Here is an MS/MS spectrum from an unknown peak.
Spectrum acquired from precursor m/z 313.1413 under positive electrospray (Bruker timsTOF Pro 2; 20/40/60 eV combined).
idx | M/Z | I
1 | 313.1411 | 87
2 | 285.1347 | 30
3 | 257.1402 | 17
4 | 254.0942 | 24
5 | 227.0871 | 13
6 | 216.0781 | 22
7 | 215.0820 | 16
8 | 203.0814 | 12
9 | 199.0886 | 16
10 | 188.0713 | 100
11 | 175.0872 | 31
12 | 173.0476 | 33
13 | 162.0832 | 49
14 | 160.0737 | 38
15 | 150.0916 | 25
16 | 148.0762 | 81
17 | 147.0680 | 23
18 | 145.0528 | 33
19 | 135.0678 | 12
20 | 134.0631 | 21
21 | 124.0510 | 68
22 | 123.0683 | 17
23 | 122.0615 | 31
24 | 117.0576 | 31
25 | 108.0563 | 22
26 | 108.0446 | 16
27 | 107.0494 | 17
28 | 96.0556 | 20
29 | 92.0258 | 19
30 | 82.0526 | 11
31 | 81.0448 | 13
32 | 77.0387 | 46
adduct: [M+H]+
precursor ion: C15H17N6O2+
fragments: 216.0781 C11H10N3O2+, 124.0510 C5H6N3O+, 77.0387 C6H5+
formula: C15H16N6O2
rdbe: 11
smiles: O(C)c1ccc(-n2nnc(C(=O)Nc3cnn(C)c3)c2C)cc1
name: 1-(4-methoxyphenyl)-5-methyl-N-(1-methyl-1H-pyrazol-4-yl)-1H-1,2,3-triazole-4-carboxamide
